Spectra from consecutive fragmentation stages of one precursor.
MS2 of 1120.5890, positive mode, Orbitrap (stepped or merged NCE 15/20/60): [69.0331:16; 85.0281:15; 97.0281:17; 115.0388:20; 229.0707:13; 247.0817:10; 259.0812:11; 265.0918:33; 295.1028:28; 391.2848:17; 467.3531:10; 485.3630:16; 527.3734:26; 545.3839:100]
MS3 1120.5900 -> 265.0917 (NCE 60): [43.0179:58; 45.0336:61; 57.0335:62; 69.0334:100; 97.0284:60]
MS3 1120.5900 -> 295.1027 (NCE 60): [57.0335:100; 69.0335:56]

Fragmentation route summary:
C54H90NO23+ -(C44H73NO15)-> C10H17O8+
C54H90NO23+ -(C43H71NO14)-> C11H19O9+
Precursor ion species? [M+NH4]+. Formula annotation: C54H86O23. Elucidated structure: C1(OC2OCC(O)C(O)C2O)C(O)C(CO)OC(OC2C(O)COC(OC3CCC4(C)C(CCC5(C)C4CCC4C6C7(CC45CO7)OC(C(C)C(=C)C)C(OC(C)=O)C6(C)O)C3(C)C)C2OC2OC(CO)C(O)C2O)C1O.
